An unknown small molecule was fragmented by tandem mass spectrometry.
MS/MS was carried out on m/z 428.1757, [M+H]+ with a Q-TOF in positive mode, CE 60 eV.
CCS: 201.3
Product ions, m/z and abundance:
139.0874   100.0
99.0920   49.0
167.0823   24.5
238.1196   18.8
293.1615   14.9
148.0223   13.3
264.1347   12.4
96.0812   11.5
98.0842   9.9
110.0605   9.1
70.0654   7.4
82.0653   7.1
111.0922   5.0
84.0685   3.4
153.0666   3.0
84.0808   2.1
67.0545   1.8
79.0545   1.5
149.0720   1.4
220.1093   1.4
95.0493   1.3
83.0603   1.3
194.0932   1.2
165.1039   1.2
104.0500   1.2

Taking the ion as [M+H]+, the neutral mass is 428.1757 - 1.0073 = 427.1684 Da.
147 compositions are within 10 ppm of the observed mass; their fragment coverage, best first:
C21H25N5O3S +1.4 ppm, 100%
C16H20F3N9O2 -1.8 ppm, 100%
C18H23F6N3O2 -2.4 ppm, 100%
C16H20F3N9O2 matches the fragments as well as C21H25N5O3S; still, the formula is C21H25N5O3S (+1.4 ppm, RDBE 12).
Which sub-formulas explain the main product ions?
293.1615 C14H21N4O3+, loss of C7H5NS
264.1347 C13H18N3O3+, loss of C8H8N2S
238.1196 C11H16N3O3+, loss of C10H10N2S
167.0823 C8H11N2O2+, loss of C13H15N3OS
148.0223 C8H6NS+, loss of C13H20N4O3
139.0874 C7H11N2O+, loss of C14H15N3O2S
99.0920 C5H11N2+, loss of C16H15N3O3S
These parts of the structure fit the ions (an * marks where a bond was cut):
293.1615 *CN1CCN(C(=O)CN2C(=O)NC3(CCCC3)C2=O)CC1
264.1347 *CCN(CC*)C(=O)CN1C(=O)NC2(CCCC2)C1=O
167.0823 *CN1C(=O)NC2(CCCC2)C1=O
148.0223 *Cc1nc2ccccc2s1
Hence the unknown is O=C(CN1C(=O)NC2(CCCC2)C1=O)N1CCN(Cc2nc3ccccc3s2)CC1, corresponding to C21H25N5O3S.
